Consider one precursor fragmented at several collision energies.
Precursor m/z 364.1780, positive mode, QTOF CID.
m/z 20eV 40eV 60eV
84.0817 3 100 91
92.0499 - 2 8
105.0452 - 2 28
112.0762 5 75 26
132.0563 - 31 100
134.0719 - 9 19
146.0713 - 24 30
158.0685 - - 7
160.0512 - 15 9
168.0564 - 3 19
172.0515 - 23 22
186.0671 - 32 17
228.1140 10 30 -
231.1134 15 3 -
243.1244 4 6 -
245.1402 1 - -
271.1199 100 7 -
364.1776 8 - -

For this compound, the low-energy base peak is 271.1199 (C14H15N4O2+) and the high-energy base peak is 132.0563 (C7H6N3+).
{"adduct": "[M+H]+", "fragments": "271.1199 C14H15N4O2+, 231.1134 C13H15N2O2+, 228.1140 C13H14N3O+, 186.0671 C10H8N3O+, 172.0515 C9H6N3O+, 168.0564 C10H6N3+, 160.0512 C8H6N3O+, 146.0713 C8H8N3+", "formula": "C20H21N5O2", "smiles": "C(=O)(Nc1ccccc1)N1CCCC(C(=O)Nc2ccc3[nH]ncc3c2)C1"}
